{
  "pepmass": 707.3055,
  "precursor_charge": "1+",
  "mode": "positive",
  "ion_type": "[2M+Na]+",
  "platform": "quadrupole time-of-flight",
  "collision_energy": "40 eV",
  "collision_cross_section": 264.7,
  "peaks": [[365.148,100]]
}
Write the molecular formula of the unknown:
C19H22N2O4
Peak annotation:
365.148 C19H22N2NaO4+
